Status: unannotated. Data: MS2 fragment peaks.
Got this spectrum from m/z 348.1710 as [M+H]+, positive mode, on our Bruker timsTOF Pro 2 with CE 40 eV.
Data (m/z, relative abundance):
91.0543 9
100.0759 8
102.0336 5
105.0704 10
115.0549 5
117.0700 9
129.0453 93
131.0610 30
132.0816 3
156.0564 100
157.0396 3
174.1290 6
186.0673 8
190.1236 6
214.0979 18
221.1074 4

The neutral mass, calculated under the [M+H]+ assumption, is 348.1710 - 1.0073 = 347.1637 Da.
Searched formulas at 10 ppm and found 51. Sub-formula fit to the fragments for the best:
C14H21N9S -1.0 ppm, 99%
C21H21N3O2 +1.0 ppm, 100%
C18H22FN3O3 -2.3 ppm, 99%
C16H22ClN7 +3.5 ppm, 99%
C14H18FN9O +5.4 ppm, 100%
Coverage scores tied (C21H21N3O2, C14H18FN9O); formula set to C21H21N3O2 (+1.0 ppm, RDBE 13).
Interpreting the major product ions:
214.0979 C12H12N3O+, loss of C9H10O
186.0673 C10H8N3O+, loss of C11H14O
156.0564 C9H6N3+, loss of C12H16O2
131.0610 C8H7N2+, loss of C13H15NO2
129.0453 C8H5N2+, loss of C13H17NO2
117.0700 C9H9+, loss of C12H13N3O2
105.0704 C8H9+, loss of C13H13N3O2
100.0759 C5H10NO+, loss of C16H12N2O; methylene-morpholinium
91.0543 C7H7+, loss of C14H15N3O2; benzyl/tropylium
So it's CC1COC(c2ccccc2)C(C)N1C(=O)c1cnc2ccccc2n1, which fits C21H21N3O2.
